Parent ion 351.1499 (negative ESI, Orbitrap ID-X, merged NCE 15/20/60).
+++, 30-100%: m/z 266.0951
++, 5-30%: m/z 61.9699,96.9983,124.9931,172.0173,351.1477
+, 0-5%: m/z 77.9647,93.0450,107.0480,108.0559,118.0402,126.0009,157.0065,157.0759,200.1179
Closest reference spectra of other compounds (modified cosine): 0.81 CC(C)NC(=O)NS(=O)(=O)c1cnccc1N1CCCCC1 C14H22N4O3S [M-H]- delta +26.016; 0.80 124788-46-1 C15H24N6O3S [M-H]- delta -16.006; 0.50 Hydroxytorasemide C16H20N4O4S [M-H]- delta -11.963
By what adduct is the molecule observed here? [M-H]-
Molecular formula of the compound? C16H24N4O3S
Index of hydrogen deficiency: 7
What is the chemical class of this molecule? Monoterpenoids
Which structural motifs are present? sulfonamide, urea, pyridine
SMILES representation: CC(C)NC(=O)NS(=O)(=O)c1cnccc1NC1CC2CCC1C2
